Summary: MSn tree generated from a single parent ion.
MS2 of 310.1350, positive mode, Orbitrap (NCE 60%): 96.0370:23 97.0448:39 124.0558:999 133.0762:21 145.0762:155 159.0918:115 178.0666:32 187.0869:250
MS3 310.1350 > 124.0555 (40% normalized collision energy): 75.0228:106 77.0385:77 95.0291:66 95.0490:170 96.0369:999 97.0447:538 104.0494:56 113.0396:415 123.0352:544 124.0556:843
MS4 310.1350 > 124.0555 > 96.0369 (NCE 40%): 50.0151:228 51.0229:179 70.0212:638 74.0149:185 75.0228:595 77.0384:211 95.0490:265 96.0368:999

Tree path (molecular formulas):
C18H17FN3O+ -(C11H10N2O)-> C7H7FN+ -(CH2N)-> C6H5F+
Adduct: [M+H]+. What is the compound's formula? C18H16FN3O. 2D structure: Cn1c(C2CC(=O)N(c3ccc(F)cc3)C2)nc2ccccc21.
